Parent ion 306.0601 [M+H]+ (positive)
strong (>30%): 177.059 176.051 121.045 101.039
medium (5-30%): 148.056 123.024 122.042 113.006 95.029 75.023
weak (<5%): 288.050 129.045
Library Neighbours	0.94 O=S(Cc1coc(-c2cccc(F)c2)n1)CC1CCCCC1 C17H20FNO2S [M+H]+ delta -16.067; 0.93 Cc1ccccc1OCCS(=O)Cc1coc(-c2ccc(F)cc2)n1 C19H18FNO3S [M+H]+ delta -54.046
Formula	C15H12FNO3S
Groups	benzene ring, furan, aryl fluoride
Smiles	c1(-c2ccc(F)cc2)nc(CS(=O)c2ccoc2C)co1
Instrument	Bruker timsTOF Pro 2
Collision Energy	stepped 20/40/60 eV
Ccs	164.3
